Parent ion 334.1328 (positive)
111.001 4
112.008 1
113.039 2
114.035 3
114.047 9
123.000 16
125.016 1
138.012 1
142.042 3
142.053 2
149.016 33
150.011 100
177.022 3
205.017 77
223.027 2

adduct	[M+H]+
formula	C17H20ClN3O2
precursor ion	C17H21ClN3O2+
fragments	205.017 C10H6ClN2O+, 177.022 C9H6ClN2+, 111.001 C6H4Cl+
smiles	CC(O)C1CCN(C(=O)c2cc(-c3ccccc3Cl)[nH]n2)CC1
name	1-{1-[5-(2-chlorophenyl)-1H-pyrazole-3-carbonyl]piperidin-4-yl}ethan-1-ol
instrument	Bruker timsTOF Pro 2
collision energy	60 eV
